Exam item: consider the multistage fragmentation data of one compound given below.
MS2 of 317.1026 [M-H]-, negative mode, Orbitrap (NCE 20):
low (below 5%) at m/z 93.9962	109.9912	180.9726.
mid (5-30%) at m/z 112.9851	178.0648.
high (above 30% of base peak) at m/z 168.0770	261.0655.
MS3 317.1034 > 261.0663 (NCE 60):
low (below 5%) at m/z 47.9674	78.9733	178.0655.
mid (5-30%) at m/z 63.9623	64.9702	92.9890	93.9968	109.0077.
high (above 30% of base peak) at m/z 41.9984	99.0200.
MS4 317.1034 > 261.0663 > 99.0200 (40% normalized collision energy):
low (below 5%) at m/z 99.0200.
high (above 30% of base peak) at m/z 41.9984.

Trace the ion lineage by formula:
C10H17N6O4S- -(C2H4N2)-> C8H13N4O4S-
{"formula": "C10H18N6O4S", "smiles": "CNS(=O)(=O)N1CCN(C(=O)Cn2ncn(C)c2=O)CC1"}
